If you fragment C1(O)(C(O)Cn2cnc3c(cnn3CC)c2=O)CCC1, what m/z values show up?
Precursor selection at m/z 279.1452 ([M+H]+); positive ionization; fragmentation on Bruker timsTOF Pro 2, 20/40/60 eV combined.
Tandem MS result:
mz:165.078 ab:100 <C7H9N4O+>
mz:261.134 ab:48 <C13H17N4O2+>
mz:137.047 ab:45 <C5H5N4O+>
mz:279.146 ab:43 <C13H19N4O3+>
mz:77.040 ab:40 <C6H5+>
mz:243.125 ab:36 <C13H15N4O+>
mz:79.055 ab:18 <C6H7+>
mz:97.066 ab:16 <C6H9O+>
mz:119.036 ab:16 <C5H3N4+>
mz:120.020 ab:9 <C5H2N3O+>
mz:147.066 ab:8 <C7H7N4+>
mz:110.035 ab:7
mz:177.076 ab:3 <C8H9N4O+>
mz:138.068 ab:2
CCS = 161.8
